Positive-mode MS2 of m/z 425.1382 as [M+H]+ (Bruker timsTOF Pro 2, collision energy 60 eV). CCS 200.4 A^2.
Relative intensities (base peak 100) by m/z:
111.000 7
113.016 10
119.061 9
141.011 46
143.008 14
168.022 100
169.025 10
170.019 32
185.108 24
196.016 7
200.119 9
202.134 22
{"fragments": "185.108 C12H13N2+, 168.022 C8H7ClNO+, 141.011 C7H6ClO+", "formula": "C22H21ClN4O3", "smiles": "O=C(CN1C(=O)COc2ccc(Cl)cc21)N1CCC(c2nc3ccccc3[nH]2)CC1"}
